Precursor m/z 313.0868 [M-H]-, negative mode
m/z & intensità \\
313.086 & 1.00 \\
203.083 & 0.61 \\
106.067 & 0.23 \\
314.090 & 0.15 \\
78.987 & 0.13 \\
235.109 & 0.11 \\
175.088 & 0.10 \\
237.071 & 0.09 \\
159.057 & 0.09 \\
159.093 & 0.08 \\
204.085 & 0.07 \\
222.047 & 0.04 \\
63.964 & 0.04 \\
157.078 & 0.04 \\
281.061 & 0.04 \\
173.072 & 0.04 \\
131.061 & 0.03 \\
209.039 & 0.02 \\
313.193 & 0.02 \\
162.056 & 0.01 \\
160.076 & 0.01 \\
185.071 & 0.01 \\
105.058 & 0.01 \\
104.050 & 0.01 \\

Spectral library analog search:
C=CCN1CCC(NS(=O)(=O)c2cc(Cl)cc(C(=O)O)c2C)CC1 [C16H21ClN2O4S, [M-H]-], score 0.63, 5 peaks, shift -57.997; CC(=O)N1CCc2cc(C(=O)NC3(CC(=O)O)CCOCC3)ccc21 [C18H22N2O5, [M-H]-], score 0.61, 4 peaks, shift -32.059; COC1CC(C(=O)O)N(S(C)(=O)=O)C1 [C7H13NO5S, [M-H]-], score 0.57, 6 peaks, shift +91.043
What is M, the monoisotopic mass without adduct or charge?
314.0936
Best-fit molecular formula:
C13H18N2O5S
Which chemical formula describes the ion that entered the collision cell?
C13H17N2O5S-
Fragment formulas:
235.109 C12H15N2O3-, 203.083 C11H11N2O2-, 175.088 C10H11N2O-, 106.067 C7H8N-, 78.987 CH3O2S-
Lost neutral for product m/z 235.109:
CH2O2S
Elucidated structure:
COC(=O)C(C)NC(=O)c1cc(C)ccc1NS(C)(=O)=O
Name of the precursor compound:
methyl (2S)-2-[(2-methanesulfonamido-5-methylphenyl)formamido]propanoate
MS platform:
Bruker timsTOF Pro 2
Which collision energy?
stepped 20/40/60 eV
CCS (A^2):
171.0
